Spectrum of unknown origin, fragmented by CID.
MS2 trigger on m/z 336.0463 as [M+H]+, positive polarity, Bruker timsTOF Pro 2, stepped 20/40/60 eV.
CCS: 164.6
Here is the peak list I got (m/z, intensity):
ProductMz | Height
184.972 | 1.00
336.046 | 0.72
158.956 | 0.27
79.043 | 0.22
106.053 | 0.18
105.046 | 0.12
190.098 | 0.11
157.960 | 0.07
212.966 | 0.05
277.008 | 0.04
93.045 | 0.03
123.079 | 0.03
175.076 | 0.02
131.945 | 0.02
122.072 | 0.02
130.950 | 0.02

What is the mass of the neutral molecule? 335.0382
Looking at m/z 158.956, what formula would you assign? C4H4BrN2+
Determine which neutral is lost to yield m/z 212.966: C6H9N3
Elemental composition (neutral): C13H14BrN5O
What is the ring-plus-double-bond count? 9
Anyone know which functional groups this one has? amide; pyrazole; aryl bromide
What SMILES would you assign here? CN(Cc1cnccn1)C(=O)C1(n2cc(Br)cn2)CC1
Q: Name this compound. 1-(4-bromo-1H-pyrazol-1-yl)-N-methyl-N-[(pyrazin-2-yl)methyl]cyclopropane-1-carboxamide
